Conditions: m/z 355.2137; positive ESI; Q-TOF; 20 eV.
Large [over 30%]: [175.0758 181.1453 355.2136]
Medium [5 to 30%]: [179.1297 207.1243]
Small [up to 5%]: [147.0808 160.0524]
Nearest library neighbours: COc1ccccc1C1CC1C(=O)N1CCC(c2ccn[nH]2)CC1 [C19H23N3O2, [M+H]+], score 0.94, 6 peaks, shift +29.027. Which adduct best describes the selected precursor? [M+H]+. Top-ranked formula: C20H26N4O2. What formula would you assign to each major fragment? 181.1453 C9H17N4+, 179.1297 C9H15N4+, 175.0758 C11H11O2+. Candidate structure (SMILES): C1CN(C(=O)C2CC2c2ccc(OC)cc2)CCC1c1n[nH]c(CC)n1. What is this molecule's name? rac-4-(5-ethyl-1H-1,2,4-triazol-3-yl)-1-[(1R,2R)-2-(4-methoxyphenyl)cyclopropanecarbonyl]piperidine.
